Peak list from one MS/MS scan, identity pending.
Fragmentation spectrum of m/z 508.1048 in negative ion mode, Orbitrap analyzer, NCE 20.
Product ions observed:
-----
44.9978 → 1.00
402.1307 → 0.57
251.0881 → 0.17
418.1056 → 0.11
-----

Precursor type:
[M+HCOO]-
Molecule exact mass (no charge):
463.1061
PRECURSOR_FORMULA:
C25H20BFNO7S-
Label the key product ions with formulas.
402.1307 C23H18BFNO4-; 251.0881 C15H12BO3-
The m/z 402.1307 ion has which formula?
C23H18BFNO4-
The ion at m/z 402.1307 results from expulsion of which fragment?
C2H2O3S
State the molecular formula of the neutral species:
C24H19BFNO5S
Degree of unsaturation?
16
What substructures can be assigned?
imide, thioether, benzene ring, aryl fluoride
Suggested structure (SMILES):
O=C1SC(=Cc2ccc(OCc3cccc(B(O)O)c3)cc2)C(=O)N1Cc1ccc(F)cc1
